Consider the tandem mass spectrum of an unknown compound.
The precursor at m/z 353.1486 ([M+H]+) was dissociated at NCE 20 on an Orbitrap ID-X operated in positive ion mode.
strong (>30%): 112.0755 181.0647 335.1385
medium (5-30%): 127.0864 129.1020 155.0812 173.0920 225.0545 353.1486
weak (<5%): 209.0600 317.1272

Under [M+H]+, neutral M equals 353.1486 - 1.0073 = 352.1413 Da.
Mass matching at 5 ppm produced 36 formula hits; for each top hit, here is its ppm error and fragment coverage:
C10H18F2N8O4 -1.7 ppm, 99%
C20H20N2O4 -2.8 ppm, 99%
C11H22FN6O4P -3.1 ppm, 99%
C12H22ClFN6O3 -3.6 ppm, 99%
C13H20N8O2S -4.7 ppm, 95%
Equal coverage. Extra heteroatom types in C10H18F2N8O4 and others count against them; C20H20N2O4 stands (-2.8 ppm, RDBE 12).
Observed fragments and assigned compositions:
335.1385 C20H19N2O3+, loss of water (H2O)
225.0545 C14H9O3+, loss of C6H12N2O
181.0647 C13H9O+, loss of C7H12N2O3
155.0812 C7H11N2O2+, loss of C13H10O2
129.1020 C6H13N2O+, loss of C14H8O3
127.0864 C6H11N2O+, loss of C14H10O3
112.0755 C6H10NO+, loss of C14H11NO3
Possible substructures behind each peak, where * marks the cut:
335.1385 *C(=O)c1ccccc1-c1ccccc1C(=O)N1CCC(C(N)=O)CC1
225.0545 *C(=O)c1ccccc1-c1ccccc1C(=O)O
155.0812 *C(=O)N1CCC(C(N)=O)CC1
129.1020 *N1CCC(C(N)=O)CC1
So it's NC(=O)C1CCN(C(=O)c2ccccc2-c2ccccc2C(=O)O)CC1, which fits C20H20N2O4.
